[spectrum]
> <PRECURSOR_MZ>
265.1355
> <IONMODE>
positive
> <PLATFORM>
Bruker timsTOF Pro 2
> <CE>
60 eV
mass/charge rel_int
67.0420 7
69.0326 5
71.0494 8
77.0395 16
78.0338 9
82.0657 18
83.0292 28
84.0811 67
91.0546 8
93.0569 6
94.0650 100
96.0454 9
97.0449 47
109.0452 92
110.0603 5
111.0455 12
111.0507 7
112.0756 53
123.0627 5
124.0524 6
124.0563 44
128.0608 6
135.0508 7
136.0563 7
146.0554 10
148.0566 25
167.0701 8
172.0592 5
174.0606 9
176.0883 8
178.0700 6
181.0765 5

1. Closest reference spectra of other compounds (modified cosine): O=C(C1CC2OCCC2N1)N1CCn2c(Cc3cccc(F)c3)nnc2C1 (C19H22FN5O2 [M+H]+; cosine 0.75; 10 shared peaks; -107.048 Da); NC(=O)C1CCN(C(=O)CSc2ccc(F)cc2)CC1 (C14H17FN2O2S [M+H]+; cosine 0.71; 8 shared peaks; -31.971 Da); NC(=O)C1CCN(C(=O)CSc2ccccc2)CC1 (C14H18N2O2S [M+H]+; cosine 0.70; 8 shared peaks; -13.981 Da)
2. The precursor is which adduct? [M+H]+
3. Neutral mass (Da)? 264.1274
4. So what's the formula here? C14H17FN2O2
5. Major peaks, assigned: 148.0566 C9H7FN+, 124.0563 C7H7FN+, 112.0756 C6H10NO+, 109.0452 C7H6F+, 97.0449 C6H6F+, 94.0650 C6H8N+, 84.0811 C5H10N+, 82.0657 C5H8N+
6. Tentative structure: Cc1cc(NC(=O)C2CCN(C)C(=O)C2)ccc1F
